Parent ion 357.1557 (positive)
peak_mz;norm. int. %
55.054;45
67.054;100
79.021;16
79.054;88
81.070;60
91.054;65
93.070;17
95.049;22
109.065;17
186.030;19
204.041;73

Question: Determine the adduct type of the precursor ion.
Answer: [M+H]+
Question: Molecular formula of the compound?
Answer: C18H20N4O4
Question: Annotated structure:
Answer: Cc1cc(C(=O)NC2C3CCOC3C23CCC3)nc2[nH]c(=O)[nH]c(=O)c12
Question: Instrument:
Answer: Orbitrap ID-X
Question: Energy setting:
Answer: 60% (normalized)
